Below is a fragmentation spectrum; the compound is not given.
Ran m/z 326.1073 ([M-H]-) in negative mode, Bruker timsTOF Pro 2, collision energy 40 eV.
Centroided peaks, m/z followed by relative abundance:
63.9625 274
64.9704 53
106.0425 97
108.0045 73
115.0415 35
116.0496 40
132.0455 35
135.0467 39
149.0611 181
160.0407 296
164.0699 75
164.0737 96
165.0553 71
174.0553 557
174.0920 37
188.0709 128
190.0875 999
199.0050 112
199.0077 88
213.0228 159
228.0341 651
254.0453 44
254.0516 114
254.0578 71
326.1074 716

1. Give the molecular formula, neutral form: C15H21NO5S
2. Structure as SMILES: COC(=O)c1cccc(S(=O)(=O)NC2CCOC(C)C2)c1C
3. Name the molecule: methyl 2-methyl-3-[(2-methyloxan-4-yl)sulfamoyl]benzoate
